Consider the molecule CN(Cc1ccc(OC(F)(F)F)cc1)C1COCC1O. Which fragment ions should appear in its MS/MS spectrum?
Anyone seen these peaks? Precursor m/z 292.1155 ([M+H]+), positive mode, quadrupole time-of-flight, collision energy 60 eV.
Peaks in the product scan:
109.046[100]
175.037[75] "C8H6F3O+"
68.996[36]
83.030[26]
127.036[6] "C7H5F2+"
89.039[3]
78.048[3]
CCS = 164.8
